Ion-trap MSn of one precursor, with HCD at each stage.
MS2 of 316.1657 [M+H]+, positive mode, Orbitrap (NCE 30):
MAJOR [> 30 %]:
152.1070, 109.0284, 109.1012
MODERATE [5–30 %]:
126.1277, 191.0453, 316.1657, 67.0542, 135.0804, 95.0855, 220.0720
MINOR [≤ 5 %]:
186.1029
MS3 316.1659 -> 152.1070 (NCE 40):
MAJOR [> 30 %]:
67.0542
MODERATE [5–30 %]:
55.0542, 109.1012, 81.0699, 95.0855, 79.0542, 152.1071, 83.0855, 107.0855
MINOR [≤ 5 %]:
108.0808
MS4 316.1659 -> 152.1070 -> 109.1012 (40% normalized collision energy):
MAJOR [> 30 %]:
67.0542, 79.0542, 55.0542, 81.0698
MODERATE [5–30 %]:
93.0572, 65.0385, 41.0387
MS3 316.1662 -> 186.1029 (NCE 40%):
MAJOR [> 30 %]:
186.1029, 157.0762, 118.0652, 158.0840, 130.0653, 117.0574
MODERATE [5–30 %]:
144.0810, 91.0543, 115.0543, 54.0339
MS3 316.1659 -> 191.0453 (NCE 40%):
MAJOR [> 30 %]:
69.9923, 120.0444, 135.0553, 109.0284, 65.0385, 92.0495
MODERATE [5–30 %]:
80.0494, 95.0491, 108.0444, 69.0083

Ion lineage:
C17H22N3O3+ -(C8H8N2O2)-> C9H14NO+ -(CHNO)-> C8H13+
C17H22N3O3+ -(C6H10O3)-> C11H12N3+
C17H22N3O3+ -(C8H15N)-> C9H7N2O3+
Molecular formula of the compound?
C17H21N3O3
Please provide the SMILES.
Cc1occc1-c1cc(NC(=O)N2CC3CCCCC3C2)no1
